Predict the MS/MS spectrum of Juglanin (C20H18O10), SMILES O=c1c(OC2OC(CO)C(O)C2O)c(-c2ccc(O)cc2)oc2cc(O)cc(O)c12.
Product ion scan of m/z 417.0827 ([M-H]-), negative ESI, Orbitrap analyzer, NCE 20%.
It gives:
284.031 : 17 C15H8O6-, 285.039 : 100 C15H9O6-, 417.082 : 56 C20H17O10-
